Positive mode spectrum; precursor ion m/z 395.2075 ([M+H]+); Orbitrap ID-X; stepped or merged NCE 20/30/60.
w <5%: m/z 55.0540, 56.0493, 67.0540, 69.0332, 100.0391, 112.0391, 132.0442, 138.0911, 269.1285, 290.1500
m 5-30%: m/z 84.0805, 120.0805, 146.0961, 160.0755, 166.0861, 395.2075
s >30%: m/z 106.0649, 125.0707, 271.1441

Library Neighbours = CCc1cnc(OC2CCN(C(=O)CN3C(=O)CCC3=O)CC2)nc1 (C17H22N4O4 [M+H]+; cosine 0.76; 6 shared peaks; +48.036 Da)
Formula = C22H26N4O3
Precursor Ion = C22H27N4O3+
Smiles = CCc1cnc(OC2CCN(C(=O)C3CC(=O)N(c4ccccc4)C3)CC2)nc1
